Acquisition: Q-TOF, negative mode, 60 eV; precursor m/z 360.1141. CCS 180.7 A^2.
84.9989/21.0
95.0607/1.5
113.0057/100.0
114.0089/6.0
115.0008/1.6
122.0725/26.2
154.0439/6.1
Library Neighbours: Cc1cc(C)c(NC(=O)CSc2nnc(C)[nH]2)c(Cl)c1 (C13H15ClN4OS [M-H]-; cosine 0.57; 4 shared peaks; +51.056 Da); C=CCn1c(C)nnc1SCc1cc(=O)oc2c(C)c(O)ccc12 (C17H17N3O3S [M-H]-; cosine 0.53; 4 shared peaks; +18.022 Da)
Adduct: [M-H]-
Neutral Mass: 361.1209
Formula: C16H19N5O3S
Groups: amide, nitro, thioether, benzene ring
Smiles: C=CCn1c(C)nnc1SCCC(=O)Nc1cccc([N+](=O)[O-])c1C
